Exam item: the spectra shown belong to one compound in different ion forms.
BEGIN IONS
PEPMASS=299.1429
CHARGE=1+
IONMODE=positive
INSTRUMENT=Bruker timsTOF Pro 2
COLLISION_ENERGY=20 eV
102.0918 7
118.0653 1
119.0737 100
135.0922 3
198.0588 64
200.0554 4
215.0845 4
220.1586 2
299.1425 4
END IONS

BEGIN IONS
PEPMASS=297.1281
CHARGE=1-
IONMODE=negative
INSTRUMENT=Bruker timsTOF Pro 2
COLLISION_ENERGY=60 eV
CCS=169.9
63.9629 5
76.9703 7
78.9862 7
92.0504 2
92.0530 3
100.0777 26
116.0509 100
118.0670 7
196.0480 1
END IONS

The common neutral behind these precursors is 298.1356 from 299.1429 as [M+H]+, 298.1354 from 297.1281 as [M-H]-.
formula	C14H22N2O3S
fragments	from the [M+H]+ precursor, 215.0845 C9H15N2O2S+; 198.0588 C9H12NO2S+; 119.0737 C8H9N+; 102.0918 C5H12NO+
name	N-[1-(2-methanesulfonamidophenyl)ethyl]-2-methylbutanamide
smiles	CCC(C)C(=O)NC(C)c1ccccc1NS(C)(=O)=O
